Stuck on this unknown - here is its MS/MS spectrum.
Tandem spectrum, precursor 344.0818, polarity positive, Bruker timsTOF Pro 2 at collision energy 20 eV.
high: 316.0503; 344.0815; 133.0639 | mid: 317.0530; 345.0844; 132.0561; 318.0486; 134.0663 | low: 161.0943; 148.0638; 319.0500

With [M+H]+ as the ion type, we get M = 344.0818 - 1.0073 = 343.0745.
Elemental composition C15H13N5O3S (+1.8 ppm, RDBE 12), picked from 94 formulas within 10 ppm.
Here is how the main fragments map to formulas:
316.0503 C13H10N5O3S+, loss of ethylene (C2H4)
132.0561 C7H6N3+, loss of C8H8N2O3S
Substructures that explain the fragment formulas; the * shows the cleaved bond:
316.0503 *c1noc2ncc(S(=O)(=O)Nc3cccc4[nH]ncc34)cc12
132.0561 *Nc1cccc2[nH]ncc12
Pretty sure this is CCc1noc2ncc(S(=O)(=O)Nc3cccc4[nH]ncc34)cc12 - formula checks out as C15H13N5O3S.
